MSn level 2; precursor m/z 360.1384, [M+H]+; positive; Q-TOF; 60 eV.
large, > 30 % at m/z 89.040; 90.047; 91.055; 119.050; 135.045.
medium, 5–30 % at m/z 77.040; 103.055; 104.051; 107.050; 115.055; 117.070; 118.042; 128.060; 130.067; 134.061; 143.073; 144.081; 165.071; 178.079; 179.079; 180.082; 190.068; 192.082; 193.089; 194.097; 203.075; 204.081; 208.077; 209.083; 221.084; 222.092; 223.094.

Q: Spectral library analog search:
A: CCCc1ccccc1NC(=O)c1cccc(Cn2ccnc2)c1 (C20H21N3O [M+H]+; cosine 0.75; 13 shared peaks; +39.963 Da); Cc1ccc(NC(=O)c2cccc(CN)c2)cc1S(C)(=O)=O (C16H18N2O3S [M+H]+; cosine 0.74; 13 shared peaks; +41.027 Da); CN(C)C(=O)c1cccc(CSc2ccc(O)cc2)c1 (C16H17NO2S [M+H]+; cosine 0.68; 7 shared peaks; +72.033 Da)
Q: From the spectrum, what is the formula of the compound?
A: C18H21N3O3S
Q: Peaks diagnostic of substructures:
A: 91.055 = benzyl/tropylium, 77.040 = phenyl
Q: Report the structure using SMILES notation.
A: C1CC1NS(=O)(=O)c1cc(NC(=O)c2cccc(CN)c2)ccc1C
